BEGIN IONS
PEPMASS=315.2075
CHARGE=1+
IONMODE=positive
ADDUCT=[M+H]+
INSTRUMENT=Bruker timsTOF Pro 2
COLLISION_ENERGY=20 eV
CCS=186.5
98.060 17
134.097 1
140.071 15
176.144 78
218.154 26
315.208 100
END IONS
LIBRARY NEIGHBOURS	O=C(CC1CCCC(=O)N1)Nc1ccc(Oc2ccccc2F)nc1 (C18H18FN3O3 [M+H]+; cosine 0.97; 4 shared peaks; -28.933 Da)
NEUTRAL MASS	314.1994
FORMULA	C19H26N2O2
SMILES	C(C(=O)N1CCCc2cc(C(C)C)ccc21)C1CCCC(=O)N1
NAME	6-{2-oxo-2-[6-(propan-2-yl)-1,2,3,4-tetrahydroquinolin-1-yl]ethyl}piperidin-2-one
